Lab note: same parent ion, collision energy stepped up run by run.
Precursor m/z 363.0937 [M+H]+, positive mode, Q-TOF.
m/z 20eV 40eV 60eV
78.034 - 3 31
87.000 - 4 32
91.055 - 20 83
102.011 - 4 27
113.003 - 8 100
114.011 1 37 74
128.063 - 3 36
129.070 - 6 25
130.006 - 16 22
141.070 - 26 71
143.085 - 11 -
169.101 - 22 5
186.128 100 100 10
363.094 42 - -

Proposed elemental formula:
C18H19ClN2O2S
Connectivity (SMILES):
O=S(=O)(c1cncc(Cl)c1)N1CC(c2ccccc2)C2(CCC2)C1
Library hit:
6-[(5-chloropyridin-3-yl)sulfonyl]-8-phenyl-6-azaspiro[3.4]octane
